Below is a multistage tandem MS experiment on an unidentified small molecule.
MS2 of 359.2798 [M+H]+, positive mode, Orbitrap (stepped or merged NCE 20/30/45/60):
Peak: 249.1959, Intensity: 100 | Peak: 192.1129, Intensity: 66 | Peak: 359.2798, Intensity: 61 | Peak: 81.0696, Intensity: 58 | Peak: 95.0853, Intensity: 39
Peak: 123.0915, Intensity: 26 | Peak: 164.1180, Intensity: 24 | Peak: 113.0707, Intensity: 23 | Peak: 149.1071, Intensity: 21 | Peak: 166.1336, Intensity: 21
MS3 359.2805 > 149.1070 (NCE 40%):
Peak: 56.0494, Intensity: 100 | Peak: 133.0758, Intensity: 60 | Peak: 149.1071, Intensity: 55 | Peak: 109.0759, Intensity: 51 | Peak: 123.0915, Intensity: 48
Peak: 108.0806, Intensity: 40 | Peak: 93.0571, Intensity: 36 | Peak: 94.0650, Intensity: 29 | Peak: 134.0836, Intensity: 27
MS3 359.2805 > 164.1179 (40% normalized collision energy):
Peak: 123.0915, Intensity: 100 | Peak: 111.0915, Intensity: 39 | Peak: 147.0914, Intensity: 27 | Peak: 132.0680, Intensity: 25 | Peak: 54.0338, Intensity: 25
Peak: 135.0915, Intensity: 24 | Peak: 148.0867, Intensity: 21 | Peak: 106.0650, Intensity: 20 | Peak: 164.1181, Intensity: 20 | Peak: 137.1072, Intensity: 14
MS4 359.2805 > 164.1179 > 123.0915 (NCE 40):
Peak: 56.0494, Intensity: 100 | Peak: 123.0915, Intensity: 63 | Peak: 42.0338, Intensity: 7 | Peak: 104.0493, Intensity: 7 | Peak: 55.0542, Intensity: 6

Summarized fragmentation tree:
C21H35N4O+ -(C12H22N2O)-> C9H13N2+
C21H35N4O+ -(C12H21NO)-> C9H14N3+ -(C2H3N)-> C7H11N2+
- Which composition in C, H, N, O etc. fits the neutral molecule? C21H34N4O
- Which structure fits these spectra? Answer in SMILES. Cc1nn(C)c(C)c1C1C(NC2CCC3(CCCC3)CC2)CC(=O)N1C
